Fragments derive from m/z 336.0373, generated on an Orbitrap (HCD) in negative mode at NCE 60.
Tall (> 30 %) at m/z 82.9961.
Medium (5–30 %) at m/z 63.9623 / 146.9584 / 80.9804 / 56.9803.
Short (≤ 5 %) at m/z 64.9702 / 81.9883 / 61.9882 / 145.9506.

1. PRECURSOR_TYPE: [M-H]-
2. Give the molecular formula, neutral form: C15H15NO4S2
3. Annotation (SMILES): O=C(O)c1cc(S(=O)(=O)N(Cc2ccccc2)C2CC2)cs1
